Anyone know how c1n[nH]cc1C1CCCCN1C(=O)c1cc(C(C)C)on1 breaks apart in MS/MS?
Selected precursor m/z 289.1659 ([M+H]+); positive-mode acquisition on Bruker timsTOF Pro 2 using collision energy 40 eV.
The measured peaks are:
138.055 100 C7H8NO2+
135.092 68 C8H11N2+
81.045 48 C4H5N2+
80.050 14 C5H6N+
107.062 14 C6H7N2+
108.081 14 C7H10N+
120.068 8 C7H8N2+
95.062 8 C5H7N2+
110.061 7 C6H8NO+
93.059 6 C6H7N+
94.065 6 C6H8N+
133.077 5 C8H9N2+
91.055 5
95.073 4 C6H9N+
121.076 4 C7H9N2+
82.066 3 C5H8N+
Ion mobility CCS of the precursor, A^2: 170.1
